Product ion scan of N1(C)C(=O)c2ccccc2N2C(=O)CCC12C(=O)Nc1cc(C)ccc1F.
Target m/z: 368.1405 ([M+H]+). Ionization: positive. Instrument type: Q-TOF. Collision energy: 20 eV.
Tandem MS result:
154.067 <3>
186.056 <14>
215.083 <100>
243.077 <2>
337.099 <16>
368.142 <26>
